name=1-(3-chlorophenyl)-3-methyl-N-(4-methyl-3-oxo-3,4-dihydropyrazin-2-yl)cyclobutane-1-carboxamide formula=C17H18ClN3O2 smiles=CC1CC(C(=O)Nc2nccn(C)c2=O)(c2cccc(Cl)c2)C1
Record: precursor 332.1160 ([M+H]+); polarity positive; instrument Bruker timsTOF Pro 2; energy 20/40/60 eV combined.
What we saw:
115.055:92
116.062:78
125.016:158
126.067:36
127.055:20
128.063:99
129.070:296
139.032:30
143.086:131
144.094:269
151.032:141
179.063:1000
332.117:60
Ion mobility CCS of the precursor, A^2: 180.0
